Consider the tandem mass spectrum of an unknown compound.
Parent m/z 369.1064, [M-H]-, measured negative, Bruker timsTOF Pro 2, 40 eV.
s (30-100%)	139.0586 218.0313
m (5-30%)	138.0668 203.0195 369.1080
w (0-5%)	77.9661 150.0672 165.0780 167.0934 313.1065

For [M-H]- the neutral molecule weighs 369.1064 + 1.0073 = 370.1137.
Candidates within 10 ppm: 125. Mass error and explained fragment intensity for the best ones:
C15H22N4O3S2 +0.9 ppm, 100%
C11H18F3N6O3P +1.8 ppm, 100%
C14H24ClFN2O4S +2.0 ppm, 100%
C12H23FN4O4S2 -2.2 ppm, 100%
C10H17F3N8O2S -2.8 ppm, 100%
Parsimony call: C15H22N4O3S2 (+0.9 ppm, RDBE 7) beats C11H18F3N6O3P, which covers the fragments equally but needs more heteroatom kinds.
MS2 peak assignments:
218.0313 C8H12NO2S2-, loss of C7H9N3O
139.0586 C8H11S-, loss of C7H10N4O3S
138.0668 C6H8N3O-, loss of C9H13NO2S2
77.9661 NO2S-, loss of C15H21N3OS
Parts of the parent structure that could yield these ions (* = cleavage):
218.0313 *N(*)S(=O)(=O)c1ccc(C(C)(C)C)s1
139.0586 *c1ccc(C(C)(C)C)s1
Identified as CC(C)(C)c1ccc(S(=O)(=O)N2CCC(c3nc(=O)[nH][nH]3)CC2)s1 (molecular formula C15H22N4O3S2).
